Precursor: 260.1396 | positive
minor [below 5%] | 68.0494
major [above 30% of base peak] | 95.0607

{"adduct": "[M+H]+", "formula": "C14H17N3O2", "fragments": "95.0607 C5H7N2+", "smiles": "CN(Cc1cnn(C)c1)Cc1ccccc1C(=O)O", "instrument": "Bruker timsTOF Pro 2", "collision_energy": "60 eV", "ccs": "157.1"}
